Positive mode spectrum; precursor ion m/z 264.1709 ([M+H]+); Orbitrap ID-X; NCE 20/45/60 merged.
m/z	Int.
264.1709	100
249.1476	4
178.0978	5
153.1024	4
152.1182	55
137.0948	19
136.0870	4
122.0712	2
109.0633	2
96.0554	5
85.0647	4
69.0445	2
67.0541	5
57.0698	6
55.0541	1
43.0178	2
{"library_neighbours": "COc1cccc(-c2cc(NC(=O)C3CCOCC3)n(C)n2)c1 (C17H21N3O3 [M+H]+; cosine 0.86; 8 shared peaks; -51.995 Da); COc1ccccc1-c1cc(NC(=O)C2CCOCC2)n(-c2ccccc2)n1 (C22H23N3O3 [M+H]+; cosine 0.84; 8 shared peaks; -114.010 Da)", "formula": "C14H21N3O2", "neutral_losses": "CH3 (a methyl radical) to 249.1476", "diagnostic_ions": "57.0698 = butyl cation", "groups": "amide, pyrimidine", "smiles": "CC(C)(C)c1ncc(NC(=O)C2CCOCC2)cn1"}
